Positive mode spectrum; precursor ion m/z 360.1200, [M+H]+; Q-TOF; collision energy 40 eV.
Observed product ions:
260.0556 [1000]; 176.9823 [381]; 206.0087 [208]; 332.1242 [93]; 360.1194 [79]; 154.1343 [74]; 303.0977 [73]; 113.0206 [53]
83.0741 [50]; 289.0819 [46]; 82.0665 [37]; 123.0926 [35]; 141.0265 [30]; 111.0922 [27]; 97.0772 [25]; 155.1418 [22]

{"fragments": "260.0556 C11H12F2NO2S+, 206.0087 C7H6F2NO2S+, 176.9823 C6H3F2O2S+", "formula": "C15H19F2N3O3S", "smiles": "O=C1CNCCN1C1CCCN(S(=O)(=O)c2cc(F)ccc2F)C1", "name": "1-[1-(2,5-difluorobenzenesulfonyl)piperidin-3-yl]piperazin-2-one"}
